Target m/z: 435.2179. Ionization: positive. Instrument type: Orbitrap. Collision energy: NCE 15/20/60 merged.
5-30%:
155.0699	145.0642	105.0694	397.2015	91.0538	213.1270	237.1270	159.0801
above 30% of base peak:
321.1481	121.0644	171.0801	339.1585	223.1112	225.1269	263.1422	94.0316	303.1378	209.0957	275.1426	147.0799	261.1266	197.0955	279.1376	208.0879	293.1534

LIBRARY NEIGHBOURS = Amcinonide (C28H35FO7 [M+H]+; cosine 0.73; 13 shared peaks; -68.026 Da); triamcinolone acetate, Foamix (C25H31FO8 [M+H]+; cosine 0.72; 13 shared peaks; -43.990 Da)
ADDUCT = [M+H]+
CANDIDATE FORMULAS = C24H31FO6 (+0.4 ppm), C11H32FN10O3PS (+1.2 ppm), C16H35FN2O8S (+1.9 ppm), C15H37Cl2N6O2P (+3.1 ppm), C13H24F6N10 (+3.8 ppm); 74 CHNOPSFCl formulas within 5 ppm
FORMULA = C24H31FO6
NAME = flunisolide
SMILES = CC1(C)OC2CC3C4CC(F)C5=CC(=O)C=CC5(C)C4C(O)CC3(C)C2(C(=O)CO)O1
